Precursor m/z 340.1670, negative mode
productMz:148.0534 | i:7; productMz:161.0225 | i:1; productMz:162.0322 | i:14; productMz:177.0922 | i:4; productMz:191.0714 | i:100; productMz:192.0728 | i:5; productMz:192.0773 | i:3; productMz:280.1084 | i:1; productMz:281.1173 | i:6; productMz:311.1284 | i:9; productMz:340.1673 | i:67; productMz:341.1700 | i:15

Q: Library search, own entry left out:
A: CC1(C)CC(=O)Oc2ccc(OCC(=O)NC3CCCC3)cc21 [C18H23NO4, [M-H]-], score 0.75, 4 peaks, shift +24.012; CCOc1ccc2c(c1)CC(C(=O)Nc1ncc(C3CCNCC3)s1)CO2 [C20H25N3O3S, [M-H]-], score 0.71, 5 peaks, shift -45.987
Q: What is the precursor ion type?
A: [M-H]-
Q: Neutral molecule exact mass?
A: 341.1739
Q: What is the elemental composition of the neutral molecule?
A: C19H23N3O3
Q: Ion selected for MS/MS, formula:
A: C19H22N3O3-
Q: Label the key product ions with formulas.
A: 311.1284 C17H17N3O3-, 191.0714 C11H11O3-, 177.0922 C11H13O2-, 148.0534 C7H6N3O-
Q: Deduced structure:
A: CCOc1ccc2c(c1)CC(C(=O)Nc1cn(C)nc1C1CC1)CO2
Q: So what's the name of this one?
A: N-(3-cyclopropyl-1-methyl-1H-pyrazol-4-yl)-6-ethoxy-3,4-dihydro-2H-1-benzopyran-3-carboxamide
Q: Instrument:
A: Bruker timsTOF Pro 2
Q: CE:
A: 20 eV
Q: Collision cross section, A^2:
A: 195.0
